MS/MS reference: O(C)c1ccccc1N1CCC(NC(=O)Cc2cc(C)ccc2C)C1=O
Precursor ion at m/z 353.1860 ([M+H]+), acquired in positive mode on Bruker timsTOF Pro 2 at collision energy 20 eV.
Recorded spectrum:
119.0860|3 / 136.0761|15 / 190.0870|6 / 207.1136|100 / 335.1764|6 / 353.1869|17
CCS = 187.4
